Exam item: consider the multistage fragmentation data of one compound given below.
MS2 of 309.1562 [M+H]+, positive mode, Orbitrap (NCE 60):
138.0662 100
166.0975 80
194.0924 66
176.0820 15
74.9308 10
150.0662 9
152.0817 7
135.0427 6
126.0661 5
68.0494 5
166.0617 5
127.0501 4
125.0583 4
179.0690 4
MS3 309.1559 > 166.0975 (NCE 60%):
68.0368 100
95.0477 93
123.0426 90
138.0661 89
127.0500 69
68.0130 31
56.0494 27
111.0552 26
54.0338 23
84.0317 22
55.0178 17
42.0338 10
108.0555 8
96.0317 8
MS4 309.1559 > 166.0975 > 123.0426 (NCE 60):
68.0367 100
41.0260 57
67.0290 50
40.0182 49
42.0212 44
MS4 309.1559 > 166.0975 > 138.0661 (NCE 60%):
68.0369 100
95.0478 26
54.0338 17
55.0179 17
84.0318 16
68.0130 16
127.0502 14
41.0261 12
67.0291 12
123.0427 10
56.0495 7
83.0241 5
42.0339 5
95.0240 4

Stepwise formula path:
C14H21N4O4+ -(C6H9NO3)-> C8H12N3O+ -(C3H7)-> C5H5N3O+
C14H21N4O4+ -(C6H9NO3)-> C8H12N3O+ -(C2H4)-> C6H8N3O+
{"formula": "C14H20N4O4", "smiles": "COc1cnc(N2CCOC(C(=O)N3CCOCC3)C2)nc1", "name": "4-(5-methoxypyrimidin-2-yl)-2-(morpholine-4-carbonyl)morpholine"}
